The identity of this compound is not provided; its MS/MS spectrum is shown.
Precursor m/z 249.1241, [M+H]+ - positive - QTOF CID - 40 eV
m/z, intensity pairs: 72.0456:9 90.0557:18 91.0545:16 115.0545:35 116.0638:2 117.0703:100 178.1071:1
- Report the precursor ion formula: C13H17N2O3+
- Which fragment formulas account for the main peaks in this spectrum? 117.0703 C9H9+; 115.0545 C9H7+; 91.0545 C7H7+; 90.0557 C3H8NO2+; 72.0456 C3H6NO+
- Fingerprint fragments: 91.0545 = benzyl/tropylium
- Which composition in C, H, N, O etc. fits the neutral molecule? C13H16N2O3
- What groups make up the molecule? carboxylic acid, urea, benzene ring
- Candidate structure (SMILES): O=C(O)CCNC(=O)NC1Cc2ccccc2C1
